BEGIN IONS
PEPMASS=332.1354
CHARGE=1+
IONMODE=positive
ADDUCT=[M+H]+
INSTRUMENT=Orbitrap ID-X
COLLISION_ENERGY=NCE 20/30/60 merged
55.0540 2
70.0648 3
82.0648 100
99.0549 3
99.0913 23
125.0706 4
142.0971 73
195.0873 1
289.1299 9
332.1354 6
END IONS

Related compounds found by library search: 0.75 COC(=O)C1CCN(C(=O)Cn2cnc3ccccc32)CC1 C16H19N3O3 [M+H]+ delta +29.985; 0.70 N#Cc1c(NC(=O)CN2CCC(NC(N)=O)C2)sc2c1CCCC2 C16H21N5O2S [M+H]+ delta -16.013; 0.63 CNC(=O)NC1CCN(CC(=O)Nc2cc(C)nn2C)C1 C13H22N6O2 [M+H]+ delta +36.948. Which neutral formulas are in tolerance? C15H17N5O4 (+0.2 ppm), C9H23Cl2N7O2 (-2.7 ppm), C10H18ClN9O2 (+2.8 ppm), C9H26N5O2PS2 (+4.7 ppm); 28 CHNOPSFCl formulas within 5 ppm. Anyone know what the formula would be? C15H17N5O4. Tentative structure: O=C(N)NC1CCN(Cc2nc(-c3ccc4c(c3)OCO4)no2)C1.
